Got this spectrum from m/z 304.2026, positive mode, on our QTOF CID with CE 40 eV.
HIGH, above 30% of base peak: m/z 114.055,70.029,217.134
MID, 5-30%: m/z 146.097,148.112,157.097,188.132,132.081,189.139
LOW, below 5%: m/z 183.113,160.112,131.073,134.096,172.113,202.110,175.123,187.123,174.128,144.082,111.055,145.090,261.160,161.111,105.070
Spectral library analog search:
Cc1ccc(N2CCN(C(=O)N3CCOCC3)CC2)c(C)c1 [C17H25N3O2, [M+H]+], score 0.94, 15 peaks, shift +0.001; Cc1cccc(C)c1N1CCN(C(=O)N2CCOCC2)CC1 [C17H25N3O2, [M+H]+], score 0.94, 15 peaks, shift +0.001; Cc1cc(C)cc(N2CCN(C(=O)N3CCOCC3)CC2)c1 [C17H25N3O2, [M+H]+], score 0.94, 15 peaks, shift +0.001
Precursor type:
[M+H]+
Which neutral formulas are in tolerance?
C17H25N3O2 (+2.1 ppm), C12H26ClN7 (+5.0 ppm), C10H22FN9O (+7.2 ppm); 10 CHNOPSFCl formulas within 10 ppm
Determine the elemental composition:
C17H25N3O2
Q: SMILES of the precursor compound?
Cc1cccc(N2CCN(C(=O)N3CCOCC3)CC2)c1C
